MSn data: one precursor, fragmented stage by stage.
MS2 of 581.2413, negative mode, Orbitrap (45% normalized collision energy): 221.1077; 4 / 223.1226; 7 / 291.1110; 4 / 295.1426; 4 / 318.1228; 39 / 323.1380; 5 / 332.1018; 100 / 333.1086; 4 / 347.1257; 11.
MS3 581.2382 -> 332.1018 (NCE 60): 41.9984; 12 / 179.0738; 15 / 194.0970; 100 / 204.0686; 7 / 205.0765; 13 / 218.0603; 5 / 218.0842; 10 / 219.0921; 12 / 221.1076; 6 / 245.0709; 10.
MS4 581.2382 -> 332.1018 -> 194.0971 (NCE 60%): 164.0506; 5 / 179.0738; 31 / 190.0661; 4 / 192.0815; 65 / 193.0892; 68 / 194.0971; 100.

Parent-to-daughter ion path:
C33H33N4O6- -(C17H17N2)-> C16H16N2O6- -(C2H4NO6)-> C14H12N-
adduct	[M-H]-
formula	C33H34N4O6
smiles	COC1C2(O)C(=O)N3C=CC(C)(C)c4[nH]c5ccccc5c4C=C3C(=O)N2C23C(CO)C(C)(C)N2c2ccccc2C13O
name	Okaramine D
